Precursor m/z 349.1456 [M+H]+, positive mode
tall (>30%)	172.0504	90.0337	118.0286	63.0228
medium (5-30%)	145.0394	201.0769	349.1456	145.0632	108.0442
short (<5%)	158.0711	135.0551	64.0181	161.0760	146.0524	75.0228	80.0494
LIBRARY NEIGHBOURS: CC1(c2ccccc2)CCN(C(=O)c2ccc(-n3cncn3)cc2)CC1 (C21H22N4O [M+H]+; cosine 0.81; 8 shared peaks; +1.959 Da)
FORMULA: C20H17FN4O
FRAGMENTS: 172.0504 C9H6N3O+; 118.0286 C7H4NO+; 90.0337 C6H4N+
SMILES: O=C(c1ccc(-n2cncn2)cc1)N1CC=C(c2ccc(F)cc2)CC1
INSTRUMENT: Orbitrap ID-X, MSn scans merged into one pseudo-MS2
COLLISION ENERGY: merged NCE 20/30/40/60
